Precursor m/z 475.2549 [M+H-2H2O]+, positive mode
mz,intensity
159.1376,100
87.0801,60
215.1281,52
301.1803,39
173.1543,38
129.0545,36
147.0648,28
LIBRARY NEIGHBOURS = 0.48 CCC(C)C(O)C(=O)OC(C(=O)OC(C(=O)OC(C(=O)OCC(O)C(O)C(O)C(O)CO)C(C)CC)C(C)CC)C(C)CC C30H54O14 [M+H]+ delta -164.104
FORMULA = C23H42O12
FRAGMENTS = 215.1281 C11H19O4+, 173.1543 C10H21O2+, 159.1376 C9H19O2+, 147.0648 C6H11O4+, 129.0545 C6H9O3+, 87.0801 C5H11O+
SMILES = CCC(C)C(O)C(=O)OC(C(=O)OC(C(=O)OCC(O)C(O)C(O)C(O)CO)C(C)CC)C(C)C
INSTRUMENT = Orbitrap ID-X
COLLISION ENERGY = NCE 20%
